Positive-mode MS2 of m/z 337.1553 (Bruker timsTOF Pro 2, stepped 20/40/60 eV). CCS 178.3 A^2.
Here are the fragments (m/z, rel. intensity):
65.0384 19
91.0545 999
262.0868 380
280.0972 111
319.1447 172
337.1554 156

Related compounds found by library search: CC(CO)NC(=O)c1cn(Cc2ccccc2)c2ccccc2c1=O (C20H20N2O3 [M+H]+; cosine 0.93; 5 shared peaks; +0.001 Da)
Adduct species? [M+H]+
What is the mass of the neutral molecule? 336.1474
Top-ranked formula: C20H20N2O3
Can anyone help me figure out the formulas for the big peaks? 319.1447 C20H19N2O2+, 262.0868 C17H12NO2+, 91.0545 C7H7+
Functional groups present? amide, alcohol, benzene ring, pyridine
Structure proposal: c1(Cn2cc(C(=O)NCC(C)O)c(=O)c3ccccc32)ccccc1
